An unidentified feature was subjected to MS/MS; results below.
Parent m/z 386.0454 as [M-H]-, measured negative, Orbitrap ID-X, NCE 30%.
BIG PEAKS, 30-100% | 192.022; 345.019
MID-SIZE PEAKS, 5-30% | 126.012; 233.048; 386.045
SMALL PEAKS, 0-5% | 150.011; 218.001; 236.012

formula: C19H15Cl2N3O2
smiles: Cc1cc(C(=CNc2ccc(Cl)cc2)C(=O)Nc2ccc(Cl)cc2)on1
name: CCMI
